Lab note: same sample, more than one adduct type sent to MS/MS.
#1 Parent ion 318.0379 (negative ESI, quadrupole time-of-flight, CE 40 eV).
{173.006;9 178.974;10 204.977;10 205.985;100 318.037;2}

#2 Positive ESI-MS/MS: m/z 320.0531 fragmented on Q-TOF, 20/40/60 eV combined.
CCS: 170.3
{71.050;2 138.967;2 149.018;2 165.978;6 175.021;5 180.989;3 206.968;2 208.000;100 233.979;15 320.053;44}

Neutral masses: 319.0452 from 318.0379 as [M-H]-; 319.0458 from 320.0531 as [M+H]+.
Q: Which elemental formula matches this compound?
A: C14H13N3O2S2
Q: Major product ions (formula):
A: from the [M+H]+ precursor, 233.979 C9H4N3OS2+; 208.000 C8H6N3S2+
Q: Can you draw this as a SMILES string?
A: O=C(CC1CCCO1)Nc1nc2ccc3scnc3c2s1
Q: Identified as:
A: N-{3,10-dithia-5,12-diazatricyclo[7.3.0.0,2,6]dodeca-1(9),2(6),4,7,11-pentaen-4-yl}-2-(oxolan-2-yl)acetamide
